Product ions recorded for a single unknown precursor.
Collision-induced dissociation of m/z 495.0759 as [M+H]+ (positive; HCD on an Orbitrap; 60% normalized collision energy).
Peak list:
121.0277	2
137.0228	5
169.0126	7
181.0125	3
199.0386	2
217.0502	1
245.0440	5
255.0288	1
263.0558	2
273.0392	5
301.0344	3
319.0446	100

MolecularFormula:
C21H18O14
Identify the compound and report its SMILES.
O=C(O)C1OC(Oc2c(O)cc(O)c3c(=O)c(O)c(-c4ccc(O)c(O)c4)oc23)C(O)C(O)C1O
Name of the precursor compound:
Hibifolin
